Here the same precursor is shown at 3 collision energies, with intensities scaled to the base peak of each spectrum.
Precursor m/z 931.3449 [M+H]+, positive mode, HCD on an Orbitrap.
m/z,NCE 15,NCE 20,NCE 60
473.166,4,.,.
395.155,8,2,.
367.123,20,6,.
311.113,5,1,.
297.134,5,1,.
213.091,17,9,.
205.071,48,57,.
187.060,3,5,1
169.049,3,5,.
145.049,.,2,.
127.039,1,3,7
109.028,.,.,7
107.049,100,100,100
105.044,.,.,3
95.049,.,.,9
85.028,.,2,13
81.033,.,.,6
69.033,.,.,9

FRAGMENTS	205.071 C8H13O6+; 107.049 C7H7O+; 85.028 C4H5O2+
FORMULA	C42H58O23
SMILES	CC(=O)OCC1OC(OC(CC(=O)OCc2ccc(OC3OC(CO)C(O)C(O)C3O)cc2)(CC(C)C)C(=O)OCc2ccc(OC3OC(CO)C(O)C(O)C3O)cc2)C(O)C(O)C1O
NAME	Gymnoside III
MAIN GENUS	Gymnadenia
